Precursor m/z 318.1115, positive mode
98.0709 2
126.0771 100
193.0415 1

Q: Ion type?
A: [M+H]+
Q: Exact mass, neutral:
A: 317.1043
Q: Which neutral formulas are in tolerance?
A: C15H16ClN5O (-0.4 ppm), C12H19N3O5S (-1.0 ppm), C18H17F2NS (-2.4 ppm), C12H25ClFNOS2 (-2.5 ppm); 27 CHNOPSFCl formulas within 5 ppm
Q: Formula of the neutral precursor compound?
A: C15H16ClN5O
Q: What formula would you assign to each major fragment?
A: 126.0771 C4H8N5+
Q: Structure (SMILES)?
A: CCn1nnc(NCc2ccc(-c3cccc(Cl)c3C)o2)n1
Q: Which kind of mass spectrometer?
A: Orbitrap ID-X
Q: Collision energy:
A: NCE 15
